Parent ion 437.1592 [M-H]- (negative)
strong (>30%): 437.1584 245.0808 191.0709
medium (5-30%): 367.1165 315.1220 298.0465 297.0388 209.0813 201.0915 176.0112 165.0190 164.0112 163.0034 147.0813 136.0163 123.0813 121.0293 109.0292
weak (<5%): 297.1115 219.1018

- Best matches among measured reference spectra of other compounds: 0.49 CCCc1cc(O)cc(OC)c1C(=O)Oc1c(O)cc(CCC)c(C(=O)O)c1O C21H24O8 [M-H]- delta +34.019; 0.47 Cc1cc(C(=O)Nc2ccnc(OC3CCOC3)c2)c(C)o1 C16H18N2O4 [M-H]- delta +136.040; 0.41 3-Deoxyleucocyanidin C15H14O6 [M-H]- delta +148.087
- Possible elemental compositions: C17H29F2N4O3PS (-0.3 ppm), C18H23FN6O6 (+0.4 ppm), C20H33Cl2FN2OS (-2.3 ppm), C25H26O7 (-3.1 ppm); 109 CHNOPSFCl formulas within 5 ppm
- What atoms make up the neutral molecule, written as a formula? C25H26O7
- What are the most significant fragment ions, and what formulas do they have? 367.1165 C21H19O6-, 315.1220 C18H19O5-, 297.0388 C16H9O6-, 245.0808 C14H13O4-, 109.0292 C6H5O2-
- Chemotaxonomic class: Phenylpropanoids and polyketides > Flavonoids > Flavones
- Predicted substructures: phenol; alcohol; benzene ring; prenyl
- What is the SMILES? C=C(C)C(O)Cc1c(O)cc(O)c2c(=O)c(CC=C(C)C)c(-c3ccc(O)cc3O)oc12
- Instrument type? Orbitrap ID-X
- Collision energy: merged NCE 20/30/60
